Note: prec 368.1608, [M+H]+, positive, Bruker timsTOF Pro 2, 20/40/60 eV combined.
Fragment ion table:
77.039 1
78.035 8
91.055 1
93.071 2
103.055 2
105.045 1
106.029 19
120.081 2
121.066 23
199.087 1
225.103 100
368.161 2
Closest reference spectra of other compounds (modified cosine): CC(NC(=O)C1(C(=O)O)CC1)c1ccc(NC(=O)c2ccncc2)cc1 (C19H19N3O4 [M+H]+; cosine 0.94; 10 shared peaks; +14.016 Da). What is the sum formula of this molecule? C20H21N3O4. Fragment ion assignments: 225.103 C14H13N2O+; 106.029 C6H4NO+; 78.035 C5H4N+. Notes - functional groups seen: carboxylic acid, amide, benzene ring, pyridine. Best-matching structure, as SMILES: CC(NC(=O)C1(C(=O)O)CCC1)c1ccc(NC(=O)c2ccncc2)cc1.
